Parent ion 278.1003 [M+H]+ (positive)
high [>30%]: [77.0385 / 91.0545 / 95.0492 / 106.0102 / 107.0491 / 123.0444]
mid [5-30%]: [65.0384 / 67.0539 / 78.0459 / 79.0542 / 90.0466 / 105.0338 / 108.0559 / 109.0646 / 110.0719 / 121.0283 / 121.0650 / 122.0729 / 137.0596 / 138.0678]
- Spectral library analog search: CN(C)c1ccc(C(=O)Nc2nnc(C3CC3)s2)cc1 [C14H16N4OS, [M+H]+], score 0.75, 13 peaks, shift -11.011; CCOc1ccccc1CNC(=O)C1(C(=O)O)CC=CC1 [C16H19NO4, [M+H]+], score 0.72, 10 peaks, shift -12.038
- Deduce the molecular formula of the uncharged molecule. C12H14F3NO3
- Annotate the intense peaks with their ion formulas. 138.0678 C8H10O2+; 137.0596 C8H9O2+; 109.0646 C7H9O+; 108.0559 C7H8O+; 107.0491 C7H7O+; 106.0102 C3H2F2NO+; 91.0545 C7H7+; 77.0385 C6H5+
- What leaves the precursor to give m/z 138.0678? C4H5F3NO
- Structural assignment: COc1cc(C(=O)NCC(F)(F)F)cc(OC)c1C
- Instrument: Bruker timsTOF Pro 2
- Which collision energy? 60 eV
- Collision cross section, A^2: 159.2
